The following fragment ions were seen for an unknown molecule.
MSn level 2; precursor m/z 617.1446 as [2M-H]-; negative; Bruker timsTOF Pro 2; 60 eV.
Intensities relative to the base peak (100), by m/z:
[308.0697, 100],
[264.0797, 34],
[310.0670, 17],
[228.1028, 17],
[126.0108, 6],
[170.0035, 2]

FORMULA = C15H16ClNO4
NAME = rac-4-[(3aR,6aS)-hexahydro-2H-cyclopenta[b]furan-3a-amido]-2-chlorobenzoic acid
SMILES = O=C(O)c1ccc(NC(=O)C23CCCC2OCC3)cc1Cl
